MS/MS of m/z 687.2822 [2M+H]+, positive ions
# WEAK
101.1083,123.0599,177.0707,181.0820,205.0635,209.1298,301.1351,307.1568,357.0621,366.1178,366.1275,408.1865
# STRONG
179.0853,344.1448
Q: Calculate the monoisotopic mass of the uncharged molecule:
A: 343.1366
Q: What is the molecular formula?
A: C15H22FN3O3S
Q: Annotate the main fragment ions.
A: 123.0599 C8H8F+
Q: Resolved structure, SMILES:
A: S(C)(=O)(=O)N1CCCN(C(=O)NCc2ccc(C)c(F)c2)CC1
Q: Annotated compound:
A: N-[(3-fluoro-4-methylphenyl)methyl]-4-methanesulfonyl-1,4-diazepane-1-carboxamide
Q: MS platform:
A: Bruker timsTOF Pro 2
Q: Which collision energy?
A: 20/40/60 eV combined
Q: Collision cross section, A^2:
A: 245.3
